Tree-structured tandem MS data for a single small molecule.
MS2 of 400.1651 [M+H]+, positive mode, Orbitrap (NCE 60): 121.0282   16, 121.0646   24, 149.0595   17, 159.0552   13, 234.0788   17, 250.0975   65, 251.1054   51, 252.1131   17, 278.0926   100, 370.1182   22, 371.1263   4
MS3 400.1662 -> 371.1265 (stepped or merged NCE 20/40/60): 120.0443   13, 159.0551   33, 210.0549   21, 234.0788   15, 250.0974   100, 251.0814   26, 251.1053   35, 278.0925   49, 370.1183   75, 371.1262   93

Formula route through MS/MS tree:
C24H22N3O3+ -(C2H5)-> C22H17N3O3+
Predicted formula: C24H21N3O3. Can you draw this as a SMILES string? CCOc1ccccc1C(=O)Nc1cccc(-n2c(C)nc3ccccc3c2=O)c1.
